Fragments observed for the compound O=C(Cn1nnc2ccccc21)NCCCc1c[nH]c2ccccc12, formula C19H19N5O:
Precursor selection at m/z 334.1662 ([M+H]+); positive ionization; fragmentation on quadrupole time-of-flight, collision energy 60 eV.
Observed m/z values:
77.0386[173] (C6H5+) | 91.0548[94] | 103.0547[119] | 106.0656[86] | 115.0545[149] (C9H7+) | 117.0578[176] (C8H7N+) | 127.0542[64] (C10H7+) | 128.0503[108] (C9H6N+) | 128.0620[120] (C10H8+) | 129.0671[196] | 130.0657[999] (C9H8N+) | 143.0736[357] (C10H9N+) | 144.0813[902] (C10H10N+) | 154.0657[65] (C11H8N+) | 156.0809[201] (C11H10N+) | 217.0883[65] | 219.0926[151] | 231.0923[123] | 232.0996[109]
